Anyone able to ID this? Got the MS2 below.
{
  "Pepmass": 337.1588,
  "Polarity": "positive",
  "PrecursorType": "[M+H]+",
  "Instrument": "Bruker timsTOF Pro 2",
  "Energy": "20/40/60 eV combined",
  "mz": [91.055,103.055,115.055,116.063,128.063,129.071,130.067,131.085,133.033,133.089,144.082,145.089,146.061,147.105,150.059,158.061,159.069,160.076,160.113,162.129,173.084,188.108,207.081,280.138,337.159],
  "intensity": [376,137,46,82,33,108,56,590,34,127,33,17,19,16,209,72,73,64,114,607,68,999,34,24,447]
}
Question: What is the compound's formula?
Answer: C17H24N2O3S
Question: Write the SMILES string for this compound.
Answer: CN(CC1(c2ccccc2)CC1)C(=O)NCC1CCCS1(=O)=O
